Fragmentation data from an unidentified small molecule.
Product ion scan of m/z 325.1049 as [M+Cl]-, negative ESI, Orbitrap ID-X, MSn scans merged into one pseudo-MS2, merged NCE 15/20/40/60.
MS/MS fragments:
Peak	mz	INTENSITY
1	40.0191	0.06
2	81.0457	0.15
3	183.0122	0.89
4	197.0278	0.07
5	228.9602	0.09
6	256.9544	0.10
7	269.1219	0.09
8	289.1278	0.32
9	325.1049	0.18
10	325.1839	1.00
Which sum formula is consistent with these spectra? C12H17F3N4O
Structure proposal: Cc1cc(C(=O)NCC2CCN(CC(F)(F)F)C2)n[nH]1
Proper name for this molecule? 3-methyl-N-{[1-(2,2,2-trifluoroethyl)pyrrolidin-3-yl]methyl}-1H-pyrazole-5-carboxamide
